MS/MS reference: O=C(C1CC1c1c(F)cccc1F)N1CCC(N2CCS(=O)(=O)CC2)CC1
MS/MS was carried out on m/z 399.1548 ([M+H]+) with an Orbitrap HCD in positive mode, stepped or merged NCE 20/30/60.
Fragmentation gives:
m_z: [56.0495,67.0542,84.0807,110.0600,127.0354,133.0449,151.0354,153.0510,181.0461,219.1164,264.1197,399.1550]
i: [0.07,0.05,0.50,0.14,0.43,0.41,0.06,0.91,1.00,0.14,0.74,0.28]
